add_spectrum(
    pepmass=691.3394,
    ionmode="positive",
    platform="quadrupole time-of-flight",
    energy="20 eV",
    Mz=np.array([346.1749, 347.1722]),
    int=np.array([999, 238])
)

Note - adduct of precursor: [2M+H]+. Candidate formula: C19H21F2N3O.
